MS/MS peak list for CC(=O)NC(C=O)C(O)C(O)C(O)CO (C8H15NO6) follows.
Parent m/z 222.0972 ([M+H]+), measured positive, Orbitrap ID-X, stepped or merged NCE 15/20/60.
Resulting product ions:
m=60.0440 h=28; m=84.0440 h=66; m=96.0439 h=41; m=126.0545 h=100; m=138.0546 h=55; m=144.0652 h=79; m=186.0758 h=68; m=204.0865 h=46
